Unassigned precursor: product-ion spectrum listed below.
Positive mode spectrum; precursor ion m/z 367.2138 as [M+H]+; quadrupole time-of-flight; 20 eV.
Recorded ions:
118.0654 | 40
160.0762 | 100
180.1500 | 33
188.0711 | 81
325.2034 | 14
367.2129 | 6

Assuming [M+H]+, what neutral mass results? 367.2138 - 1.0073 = 366.2065 Da.
41 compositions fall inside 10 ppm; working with C21H26N4O2 (+2.6 ppm; RDBE 11).
Working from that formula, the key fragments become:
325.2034 C19H25N4O+, loss of ketene (C2H2O)
188.0711 C11H10NO2+, loss of C10H17N3
180.1500 C10H18N3+, loss of C11H9NO2
160.0762 C10H10NO+, loss of C11H17N3O
118.0654 C8H8N+, loss of C13H19N3O2
Portions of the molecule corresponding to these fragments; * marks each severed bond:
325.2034 *N1c2ccccc2CC1C(=O)N1CCC(c2cnn(CC)c2)CC1
188.0711 *C(=O)C1Cc2ccccc2N1C(C)=O
180.1500 *N1CCC(c2cnn(CC)c2)CC1
160.0762 *C1Cc2ccccc2N1C(C)=O
ID: CCn1cc(C2CCN(C(=O)C3Cc4ccccc4N3C(C)=O)CC2)cn1  FORMULA: C21H26N4O2
